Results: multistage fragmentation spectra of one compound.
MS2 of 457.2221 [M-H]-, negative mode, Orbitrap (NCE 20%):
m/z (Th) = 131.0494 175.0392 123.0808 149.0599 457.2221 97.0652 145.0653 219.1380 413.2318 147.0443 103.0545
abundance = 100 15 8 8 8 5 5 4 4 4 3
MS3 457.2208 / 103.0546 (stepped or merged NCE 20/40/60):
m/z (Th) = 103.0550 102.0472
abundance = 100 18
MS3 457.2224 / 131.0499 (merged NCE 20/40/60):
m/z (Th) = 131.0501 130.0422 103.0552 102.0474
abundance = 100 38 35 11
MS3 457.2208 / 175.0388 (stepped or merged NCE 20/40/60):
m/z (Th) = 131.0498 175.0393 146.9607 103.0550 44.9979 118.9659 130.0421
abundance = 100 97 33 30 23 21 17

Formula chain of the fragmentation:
C26H33O7-, minus C18H26O7 gives C8H7-
C26H33O7-, minus C17H26O6 gives C9H7O-
C26H33O7-, minus C16H26O4 gives C10H7O3-
Formula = C26H34O7
Class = Lipids and lipid-like molecules > Fatty Acyls > Fatty acids and conjugates
Smiles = COC1C(OC(=O)C=CC=CC=CC=CC(=O)O)CCC2(CO2)C1C1(C)OC1CC=C(C)C
Name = fumagillin
